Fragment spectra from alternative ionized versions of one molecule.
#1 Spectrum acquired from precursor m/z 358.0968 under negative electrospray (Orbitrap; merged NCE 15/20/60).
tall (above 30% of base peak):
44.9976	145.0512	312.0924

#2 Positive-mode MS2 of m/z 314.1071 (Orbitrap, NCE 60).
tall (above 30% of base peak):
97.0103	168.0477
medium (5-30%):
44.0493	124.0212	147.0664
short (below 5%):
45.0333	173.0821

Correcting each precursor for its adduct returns 313.0986 from 358.0968 as [M+HCOO]-; 313.0998 from 314.1071 as [M+H]+.
Which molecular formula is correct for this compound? C15H15N5OS. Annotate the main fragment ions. from the [M+H]+ precursor, 168.0477 C8H10NOS+, 147.0664 C7H7N4+, 124.0212 C6H6NS+, 97.0103 C5H5S+, 44.0493 C2H6N+. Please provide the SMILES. c1cncc(-c2ccn(CCNC(=O)Cc3ccsc3)n2)n1.
